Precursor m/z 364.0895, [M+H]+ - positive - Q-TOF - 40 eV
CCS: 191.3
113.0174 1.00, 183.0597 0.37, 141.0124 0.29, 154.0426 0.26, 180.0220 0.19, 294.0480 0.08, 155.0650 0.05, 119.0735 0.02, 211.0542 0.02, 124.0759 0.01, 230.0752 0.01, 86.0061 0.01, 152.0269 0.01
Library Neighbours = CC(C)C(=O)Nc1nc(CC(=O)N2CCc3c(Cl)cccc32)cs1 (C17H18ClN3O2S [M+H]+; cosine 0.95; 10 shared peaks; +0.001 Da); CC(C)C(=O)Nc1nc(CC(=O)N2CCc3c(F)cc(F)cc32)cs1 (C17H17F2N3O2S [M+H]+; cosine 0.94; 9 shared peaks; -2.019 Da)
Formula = C17H18ClN3O2S
Smiles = CC(C)C(=O)Nc1nc(CC(=O)N2CCc3ccc(Cl)cc32)cs1
